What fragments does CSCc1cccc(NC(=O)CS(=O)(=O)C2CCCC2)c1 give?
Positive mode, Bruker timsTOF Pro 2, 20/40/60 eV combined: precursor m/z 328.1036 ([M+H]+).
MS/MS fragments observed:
MAJOR [30-100%]: 280.101 | MODERATE [5-30%]: 118.066 148.076 119.074 133.053 120.082 91.055 | MINOR [0-5%]: 103.055 146.061 147.068 106.066 130.066 104.050
